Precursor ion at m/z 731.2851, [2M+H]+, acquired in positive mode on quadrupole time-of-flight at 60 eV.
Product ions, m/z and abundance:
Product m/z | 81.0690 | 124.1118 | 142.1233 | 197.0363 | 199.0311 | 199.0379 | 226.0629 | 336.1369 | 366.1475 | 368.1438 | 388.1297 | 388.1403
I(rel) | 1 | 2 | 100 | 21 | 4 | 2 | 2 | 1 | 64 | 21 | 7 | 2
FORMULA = C19H24ClNO4
FRAGMENTS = 366.1475 C19H25ClNO4+, 197.0363 C10H10ClO2+, 142.1233 C8H16NO+
SMILES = O=C(Cc1cc(Cl)c2c(c1)OCCCO2)N1CCCC2COCCC21
